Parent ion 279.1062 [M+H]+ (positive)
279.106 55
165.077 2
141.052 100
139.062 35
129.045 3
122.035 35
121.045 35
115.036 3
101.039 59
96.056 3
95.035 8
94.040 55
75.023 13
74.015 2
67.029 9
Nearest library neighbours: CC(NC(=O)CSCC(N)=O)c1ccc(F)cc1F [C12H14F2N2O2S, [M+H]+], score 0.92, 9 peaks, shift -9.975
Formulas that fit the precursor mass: C12H19FO4S (+0.4 ppm), C8H18N6OS2 (+2.1 ppm), C13H12F2N4O (+3.6 ppm), C16H11FN4 (+7.7 ppm); 26 CHNOPSFCl formulas within 10 ppm
Elemental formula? C13H12F2N4O
Does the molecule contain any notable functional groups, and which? amide, benzene ring, aryl fluoride
Please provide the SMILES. CC(NC(=O)c1nccnc1N)c1ccc(F)cc1F
Any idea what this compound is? 3-amino-N-[1-(2,4-difluorophenyl)ethyl]pyrazine-2-carboxamide
Which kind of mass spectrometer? Bruker timsTOF Pro 2
Which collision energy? 20/40/60 eV combined
Collision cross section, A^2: 168.2
